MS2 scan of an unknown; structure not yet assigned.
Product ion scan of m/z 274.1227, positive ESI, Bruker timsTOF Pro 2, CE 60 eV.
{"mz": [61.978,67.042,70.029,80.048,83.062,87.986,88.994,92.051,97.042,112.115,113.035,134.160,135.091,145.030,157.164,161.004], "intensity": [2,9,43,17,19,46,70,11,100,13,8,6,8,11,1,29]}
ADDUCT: [M+H]+
FORMULA: C11H19N3O3S
SMILES: Cc1onc(N)c1S(=O)(=O)NC1CCCC1(C)C
